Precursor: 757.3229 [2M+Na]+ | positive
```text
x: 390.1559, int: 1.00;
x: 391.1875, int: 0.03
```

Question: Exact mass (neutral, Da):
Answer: 367.1663
Question: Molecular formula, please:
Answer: C18H26ClN3O3
Question: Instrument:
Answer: Bruker timsTOF Pro 2
Question: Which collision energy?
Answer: 40 eV
